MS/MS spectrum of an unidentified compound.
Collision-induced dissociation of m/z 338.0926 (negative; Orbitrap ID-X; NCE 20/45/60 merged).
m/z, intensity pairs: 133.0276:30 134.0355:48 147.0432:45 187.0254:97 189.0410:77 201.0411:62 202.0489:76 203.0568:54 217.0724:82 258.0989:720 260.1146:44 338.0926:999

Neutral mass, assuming [M-H]-: 338.0926 + 1.0073 = 339.0999 Da.
Filtering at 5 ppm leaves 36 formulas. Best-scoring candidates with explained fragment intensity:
C13H17N5O4S -0.7 ppm, 100%
C11H11F2N9O2 -1.5 ppm, 43%
C13H14F5N3O2 -2.2 ppm, 43%
C8H20F2N3O7P -2.4 ppm, 91%
C12H15FN7O2P -3.0 ppm, 100%
Parsimony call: C13H17N5O4S (-0.7 ppm, RDBE 8) beats C12H15FN7O2P, which covers the fragments equally but needs more heteroatom kinds.
How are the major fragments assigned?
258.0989 C12H12N5O2-, loss of CH4O2S
217.0724 C10H9N4O2-, loss of C3H7NO2S
203.0568 C9H7N4O2-, loss of C4H9NO2S
202.0489 C9H6N4O2-, loss of C4H10NO2S
201.0411 C9H5N4O2-, loss of C4H11NO2S
189.0410 C8H5N4O2-, loss of C5H11NO2S
187.0254 C8H3N4O2-, loss of C5H13NO2S
Explained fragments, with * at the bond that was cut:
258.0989 *N1CCN(C(=O)c2cnc3[nH]c(=O)[nH]c3c2)CC1C
Spectrum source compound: CC1CN(C(=O)c2cnc3[nH]c(=O)[nH]c3c2)CCN1S(C)(=O)=O, C13H17N5O4S.
